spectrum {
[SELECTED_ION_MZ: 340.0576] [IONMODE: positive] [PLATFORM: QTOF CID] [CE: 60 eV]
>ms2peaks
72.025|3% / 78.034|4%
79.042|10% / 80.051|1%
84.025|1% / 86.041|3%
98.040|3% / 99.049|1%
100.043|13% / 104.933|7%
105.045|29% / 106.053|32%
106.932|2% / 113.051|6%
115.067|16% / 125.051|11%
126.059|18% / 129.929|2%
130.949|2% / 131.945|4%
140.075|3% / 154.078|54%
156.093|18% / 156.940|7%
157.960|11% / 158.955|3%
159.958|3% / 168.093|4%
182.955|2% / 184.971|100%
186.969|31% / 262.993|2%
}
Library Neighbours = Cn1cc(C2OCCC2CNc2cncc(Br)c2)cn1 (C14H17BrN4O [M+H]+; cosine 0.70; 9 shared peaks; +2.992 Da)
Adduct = [M+H]+
Neutral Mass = 339.0495
Formula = C13H15BrFN5
Smiles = Cc1nc(C)c(F)c(N(C)CCc2ncc(Br)cn2)n1
